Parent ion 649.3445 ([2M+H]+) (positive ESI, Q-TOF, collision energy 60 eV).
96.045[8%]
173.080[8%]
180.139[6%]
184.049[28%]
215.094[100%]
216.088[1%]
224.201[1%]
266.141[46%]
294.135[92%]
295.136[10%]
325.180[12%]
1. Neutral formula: C17H20N6O
2. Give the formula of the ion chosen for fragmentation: C34H41N12O2+
3. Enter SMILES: Cc1nn(C)c(C)c1C1C(Nc2ccc(C#N)cn2)CC(=O)N1C
